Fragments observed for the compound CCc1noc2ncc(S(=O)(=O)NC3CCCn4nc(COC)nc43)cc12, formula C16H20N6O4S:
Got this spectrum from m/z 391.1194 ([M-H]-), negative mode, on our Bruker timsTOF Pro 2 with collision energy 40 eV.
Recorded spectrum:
118.0175 100
181.9794 50
112.0527 22
147.0567 19
211.0182 16
226.0293 12
120.0455 5
